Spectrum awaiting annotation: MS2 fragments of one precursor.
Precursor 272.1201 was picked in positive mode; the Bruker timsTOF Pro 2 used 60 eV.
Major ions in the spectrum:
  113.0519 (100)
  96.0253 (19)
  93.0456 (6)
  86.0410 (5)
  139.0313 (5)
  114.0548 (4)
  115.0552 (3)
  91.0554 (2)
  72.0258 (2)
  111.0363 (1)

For [M+H]+ the neutral molecule weighs 272.1201 - 1.0073 = 271.1128.
Of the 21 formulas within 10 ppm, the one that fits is C15H14FN3O (+2.7 ppm, RDBE 10).
Interpreting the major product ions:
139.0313 C6H4FN2O+, loss of C9H11N
113.0519 C5H6FN2+, loss of C10H9NO
96.0253 C5H3FN+, loss of C10H12N2O
Matched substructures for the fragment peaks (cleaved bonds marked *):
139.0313 *C(=O)Nc1ccncc1F
113.0519 *Nc1ccncc1F
96.0253 *c1ccncc1F
Record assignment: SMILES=O=C(Nc1ccncc1F)NC1CC1c1ccccc1; formula=C15H14FN3O
